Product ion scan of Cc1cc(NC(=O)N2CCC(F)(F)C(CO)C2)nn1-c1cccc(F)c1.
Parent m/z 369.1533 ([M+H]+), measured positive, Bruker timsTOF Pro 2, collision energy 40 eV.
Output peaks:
```
114.072 / 15.5
148.056 / 2.4
149.052 / 2.1
150.072 / 2.2
152.089 / 12.0
192.094 / 4.5
218.073 / 100.0
```
CCS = 186.1
